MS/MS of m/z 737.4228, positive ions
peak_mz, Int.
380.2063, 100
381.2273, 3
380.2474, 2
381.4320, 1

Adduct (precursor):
[2M+Na]+
So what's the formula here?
C19H27N5O2
Interpreted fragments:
380.2063 C19H27N5NaO2+
Which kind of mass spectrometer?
Bruker timsTOF Pro 2
Which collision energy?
60 eV
Collision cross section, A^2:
273.8
